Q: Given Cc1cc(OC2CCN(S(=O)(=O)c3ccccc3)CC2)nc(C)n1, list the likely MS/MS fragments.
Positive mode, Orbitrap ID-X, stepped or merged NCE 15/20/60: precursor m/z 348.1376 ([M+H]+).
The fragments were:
125.0707:100[C6H9N2O+] 95.0488:55 224.0739:52[C11H14NO2S+] 141.0002:46[C6H5O2S+] 170.0270:36[C7H8NO2S+] 265.0639:34 84.0440:25 348.1370:23[C17H22N3O3S+]
